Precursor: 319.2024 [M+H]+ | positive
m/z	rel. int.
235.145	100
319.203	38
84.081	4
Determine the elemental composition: C18H26N2O3. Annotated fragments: 235.145 C13H19N2O2+, 84.081 C5H10N+. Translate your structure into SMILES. CC(C)CC(=O)N1CCC(NC(=O)COc2ccccc2)CC1. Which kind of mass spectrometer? Bruker timsTOF Pro 2. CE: 20 eV. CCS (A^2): 181.3.
